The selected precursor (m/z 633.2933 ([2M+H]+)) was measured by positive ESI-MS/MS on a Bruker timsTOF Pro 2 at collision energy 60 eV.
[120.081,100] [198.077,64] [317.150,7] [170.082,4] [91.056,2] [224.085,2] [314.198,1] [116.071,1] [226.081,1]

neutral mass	316.1423
formula	C17H20N2O4
fragments	317.150 C17H21N2O4+; 198.077 C9H12NO4+; 170.082 C8H12NO3+; 120.081 C8H10N+
smiles	Cc1ccc(N2CC(C(=O)N3CCC(C(=O)O)C3)CC2=O)cc1
